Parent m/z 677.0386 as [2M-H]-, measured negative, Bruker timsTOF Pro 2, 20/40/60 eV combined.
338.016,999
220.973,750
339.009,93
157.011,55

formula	C11H11F2NO7S
fragments	157.011 C7H3F2O2-
smiles	CC(O)C(NS(=O)(=O)c1ccc2c(c1)OC(F)(F)O2)C(=O)O
name	(2S,3S)-2-(2,2-difluoro-1,3-dioxaindane-5-sulfonamido)-3-hydroxybutanoic acid
